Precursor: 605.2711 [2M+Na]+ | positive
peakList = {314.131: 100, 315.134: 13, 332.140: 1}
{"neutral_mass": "291.1405", "formula": "C15H21N3OS", "fragments": "314.131 C15H21N3NaOS+", "instrument": "Bruker timsTOF Pro 2", "collision_energy": "20 eV", "ccs": "242.4"}
